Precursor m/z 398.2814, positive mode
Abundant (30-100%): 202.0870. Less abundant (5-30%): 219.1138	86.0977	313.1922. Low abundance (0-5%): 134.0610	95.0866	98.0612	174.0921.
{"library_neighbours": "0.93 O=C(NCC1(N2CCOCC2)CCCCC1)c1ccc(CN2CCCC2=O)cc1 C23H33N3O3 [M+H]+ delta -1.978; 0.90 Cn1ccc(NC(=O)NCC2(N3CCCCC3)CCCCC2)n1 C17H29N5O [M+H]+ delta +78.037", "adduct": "[M+H]+", "neutral_mass": "397.2729", "candidate_formulas": "C22H40NO3P (-1.2 ppm), C15H37FN7O2P (+2.7 ppm), C24H35N3O2 (+3.0 ppm), C17H40FN5S2 (+8.1 ppm), C18H40FN3O3S (-8.4 ppm); 34 CHNOPSFCl formulas within 10 ppm", "formula": "C24H35N3O2", "neutral_losses": "C5H11N (piperidine) to 313.1922", "smiles": "O=C(NCC1(N2CCCCC2)CCCCC1)c1ccc(CN2CCCC2=O)cc1", "name": "4-[(2-oxopyrrolidin-1-yl)methyl]-N-{[1-(piperidin-1-yl)cyclohexyl]methyl}benzamide", "instrument": "Bruker timsTOF Pro 2", "collision_energy": "40 eV", "ccs": "209.4"}
